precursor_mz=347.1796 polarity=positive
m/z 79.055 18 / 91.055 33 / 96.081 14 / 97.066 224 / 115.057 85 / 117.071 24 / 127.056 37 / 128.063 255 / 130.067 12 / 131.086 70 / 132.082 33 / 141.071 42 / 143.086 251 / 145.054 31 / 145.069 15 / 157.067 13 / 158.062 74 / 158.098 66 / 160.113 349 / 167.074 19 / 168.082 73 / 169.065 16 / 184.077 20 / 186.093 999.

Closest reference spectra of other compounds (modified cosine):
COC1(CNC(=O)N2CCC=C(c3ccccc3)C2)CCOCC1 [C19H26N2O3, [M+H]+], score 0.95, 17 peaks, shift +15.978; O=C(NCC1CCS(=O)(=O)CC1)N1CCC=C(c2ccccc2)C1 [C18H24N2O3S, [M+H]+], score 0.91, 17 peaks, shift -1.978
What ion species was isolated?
[M+H]+
Possible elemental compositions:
C14H21F3N6O (-1.6 ppm), C19H26N2O2S (+2.4 ppm), C16H30ClF3S (+4.2 ppm), C21H27ClO2 (+6.8 ppm); 56 CHNOPSFCl formulas within 10 ppm
Formula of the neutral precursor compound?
C19H26N2O2S
Main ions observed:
186.093 C12H12NO+; 160.113 C11H14N+; 128.063 C10H8+
Structure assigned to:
N-{[4-(methylsulfanyl)oxan-4-yl]methyl}-5-phenyl-1,2,3,6-tetrahydropyridine-1-carboxamide
Suggested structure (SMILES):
c1(C2=CCCN(C(=O)NCC3(SC)CCOCC3)C2)ccccc1
Instrument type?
Bruker timsTOF Pro 2
Energy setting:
40 eV
Collision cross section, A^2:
189.7
